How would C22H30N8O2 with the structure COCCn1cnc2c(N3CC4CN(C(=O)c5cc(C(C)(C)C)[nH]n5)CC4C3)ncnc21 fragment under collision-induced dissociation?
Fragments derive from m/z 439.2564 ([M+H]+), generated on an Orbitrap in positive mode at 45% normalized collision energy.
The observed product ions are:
[151.087:0.12] C8H11N2O+;[169.097:0.19];[179.093:0.02] C8H11N4O+;[220.119:0.02] C10H14N5O+;[244.120:0.13] C12H14N5O+;[289.178:1.00] C14H21N6O+;[303.157:0.03] C14H19N6O2+;[439.256:0.30] C22H31N8O2+
